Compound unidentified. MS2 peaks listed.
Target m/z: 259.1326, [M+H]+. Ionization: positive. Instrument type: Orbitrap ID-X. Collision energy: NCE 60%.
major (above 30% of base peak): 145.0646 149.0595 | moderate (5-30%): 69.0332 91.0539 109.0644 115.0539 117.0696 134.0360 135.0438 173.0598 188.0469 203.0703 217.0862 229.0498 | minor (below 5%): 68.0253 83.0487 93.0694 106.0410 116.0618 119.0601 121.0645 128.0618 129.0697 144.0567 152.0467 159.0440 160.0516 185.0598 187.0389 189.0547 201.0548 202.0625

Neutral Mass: 258.1256
Precursor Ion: C16H19O3+
Fragments: 149.0595 C9H9O2+, 145.0646 C10H9O+, 115.0539 C9H7+
Formula: C16H18O3
Rdbe: 8
Class: 1-benzopyrans
Groups: methoxy, benzene ring
Smiles: C=CC(C)(C)c1c(OC)oc2cccc(C)c2c1=O
